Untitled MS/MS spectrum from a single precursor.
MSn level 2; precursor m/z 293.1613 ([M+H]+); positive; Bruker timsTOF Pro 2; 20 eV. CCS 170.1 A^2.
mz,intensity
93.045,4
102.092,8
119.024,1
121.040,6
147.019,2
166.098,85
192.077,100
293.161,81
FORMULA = C14H20N4O3
SMILES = CN(C)C(=O)c1cc(NC(=O)NCC2CCCO2)ccn1
